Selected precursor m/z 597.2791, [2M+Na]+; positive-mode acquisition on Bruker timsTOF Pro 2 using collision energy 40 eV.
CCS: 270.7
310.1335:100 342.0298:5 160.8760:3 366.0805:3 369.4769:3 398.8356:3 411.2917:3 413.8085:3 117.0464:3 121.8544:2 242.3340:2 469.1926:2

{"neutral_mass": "287.1445", "formula": "C13H19F2N3O2", "fragments": "310.1335 C13H19F2N3NaO2+", "smiles": "Cc1nn(C)c(C)c1CC(=O)N1CCC(O)(C(F)F)C1"}
